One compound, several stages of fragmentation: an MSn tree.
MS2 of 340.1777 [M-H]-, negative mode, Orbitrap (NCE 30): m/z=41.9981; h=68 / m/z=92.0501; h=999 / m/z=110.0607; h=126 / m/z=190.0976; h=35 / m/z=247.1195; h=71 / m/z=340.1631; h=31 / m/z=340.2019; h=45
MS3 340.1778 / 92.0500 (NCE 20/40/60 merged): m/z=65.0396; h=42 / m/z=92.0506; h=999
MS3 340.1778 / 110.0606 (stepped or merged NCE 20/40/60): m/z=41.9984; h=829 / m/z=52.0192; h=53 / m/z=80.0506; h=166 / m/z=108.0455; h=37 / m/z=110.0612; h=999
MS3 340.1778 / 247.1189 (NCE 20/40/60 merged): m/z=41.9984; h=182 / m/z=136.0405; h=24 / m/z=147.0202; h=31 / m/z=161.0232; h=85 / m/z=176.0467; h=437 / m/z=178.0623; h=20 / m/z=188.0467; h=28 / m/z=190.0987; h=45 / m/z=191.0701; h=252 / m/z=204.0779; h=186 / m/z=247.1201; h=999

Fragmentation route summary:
C18H22N5O2-, minus C12H16N4O2 gives C6H6N-
C18H22N5O2-, minus C12H14N4O gives C6H8NO-
C18H22N5O2-, minus C6H7N gives C12H15N4O2-
1. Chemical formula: C18H23N5O2
2. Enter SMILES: CN(C(=O)C1CCCN(C(=O)Nc2ccccc2)C1)c1cnn(C)c1
